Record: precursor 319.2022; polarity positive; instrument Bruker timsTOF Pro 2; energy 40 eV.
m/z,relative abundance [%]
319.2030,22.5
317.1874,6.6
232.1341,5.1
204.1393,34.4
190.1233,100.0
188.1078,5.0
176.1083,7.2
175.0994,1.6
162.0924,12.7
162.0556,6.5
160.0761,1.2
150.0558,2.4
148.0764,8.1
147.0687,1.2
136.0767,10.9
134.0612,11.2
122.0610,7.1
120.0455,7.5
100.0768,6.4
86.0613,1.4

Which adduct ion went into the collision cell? [M+H]+. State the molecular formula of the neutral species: C18H26N2O3. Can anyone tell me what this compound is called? 2-[2-(3-methylpiperidin-1-yl)phenoxy]-1-(morpholin-4-yl)ethan-1-one. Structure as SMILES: c1(N2CCCC(C)C2)ccccc1OCC(=O)N1CCOCC1.
